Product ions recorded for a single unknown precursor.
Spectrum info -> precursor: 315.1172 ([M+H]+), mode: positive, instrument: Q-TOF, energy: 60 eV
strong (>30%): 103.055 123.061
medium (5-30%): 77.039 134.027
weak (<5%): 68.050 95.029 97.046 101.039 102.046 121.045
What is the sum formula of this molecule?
C14H19FN2O3S
Resolved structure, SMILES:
Cc1ccc(CNC(=O)CCN2CCCS2(=O)=O)cc1F
What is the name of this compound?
3-(1,1-dioxo-1lambda6,2-thiazolidin-2-yl)-N-[(3-fluoro-4-methylphenyl)methyl]propanamide
